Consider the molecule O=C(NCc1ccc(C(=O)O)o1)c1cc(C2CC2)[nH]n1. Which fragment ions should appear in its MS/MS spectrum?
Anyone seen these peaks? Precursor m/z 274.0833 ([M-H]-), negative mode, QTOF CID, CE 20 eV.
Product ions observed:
**large (30-100%)** 230.096	150.067 [C7H8N3O-]	107.060 [C6H7N2-]
**medium (5-30%)** 96.045 [C5H6NO-]	188.093
